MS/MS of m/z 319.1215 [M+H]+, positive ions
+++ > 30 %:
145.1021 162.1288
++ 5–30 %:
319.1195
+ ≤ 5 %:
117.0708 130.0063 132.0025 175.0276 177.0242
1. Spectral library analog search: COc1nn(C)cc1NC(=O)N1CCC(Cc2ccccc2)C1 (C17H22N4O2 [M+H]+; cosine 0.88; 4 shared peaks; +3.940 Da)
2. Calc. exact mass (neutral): 318.1135
3. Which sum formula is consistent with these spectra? C17H19ClN2O2
4. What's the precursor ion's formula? C17H20ClN2O2+
5. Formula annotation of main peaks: 175.0276 C6H8ClN2O2+; 162.1288 C11H16N+; 145.1021 C11H13+; 130.0063 C5H5ClNO+
6. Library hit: 2-(5-chloro-3-methyl-1,2-oxazol-4-yl)-N-[cyclopropyl(2-methylphenyl)methyl]acetamide
7. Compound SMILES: Cc1ccccc1C(NC(=O)Cc1c(C)noc1Cl)C1CC1
8. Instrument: Bruker timsTOF Pro 2
9. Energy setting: 20 eV
10. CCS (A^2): 172.4
